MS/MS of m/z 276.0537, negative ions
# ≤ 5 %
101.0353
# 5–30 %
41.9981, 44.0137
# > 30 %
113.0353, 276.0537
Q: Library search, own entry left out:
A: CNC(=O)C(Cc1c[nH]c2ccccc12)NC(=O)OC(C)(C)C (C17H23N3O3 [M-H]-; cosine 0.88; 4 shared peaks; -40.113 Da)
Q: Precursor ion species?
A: [M-H]-
Q: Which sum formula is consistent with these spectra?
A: C13H12ClN3O2
Q: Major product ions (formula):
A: 113.0353 C4H5N2O2-; 44.0137 CH2NO-; 41.9981 CNO-
Q: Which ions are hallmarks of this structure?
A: 41.9981 = cyanate
Q: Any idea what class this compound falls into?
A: Imidazolidines
Q: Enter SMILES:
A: CN1C(=O)NC(Cc2c[nH]c3c(Cl)cccc23)C1=O
Q: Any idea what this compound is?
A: Necrostatin 2
Q: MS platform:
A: Orbitrap ID-X
Q: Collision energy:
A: NCE 20
